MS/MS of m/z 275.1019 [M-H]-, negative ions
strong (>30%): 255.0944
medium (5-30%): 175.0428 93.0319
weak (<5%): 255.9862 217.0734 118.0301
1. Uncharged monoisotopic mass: 276.1086
2. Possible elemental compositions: C12H15F3N2O2 (+2.2 ppm), C9H17ClN6O2 (-3.5 ppm), C11H20ClF3O2 (-4.4 ppm); 21 CHNOPSFCl formulas within 10 ppm
3. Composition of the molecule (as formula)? C12H15F3N2O2
4. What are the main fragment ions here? 255.0944 C12H13F2N2O2-, 217.0734 C10H10F3NO-, 118.0301 C7H4NO-
5. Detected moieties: amide; aniline nitrogen; benzene ring; trifluoromethyl
6. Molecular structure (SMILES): C(F)(F)(F)COc1cccc(NC(CC)C(N)=O)c1
7. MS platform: Bruker timsTOF Pro 2
8. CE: stepped 20/40/60 eV
9. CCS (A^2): 163.9
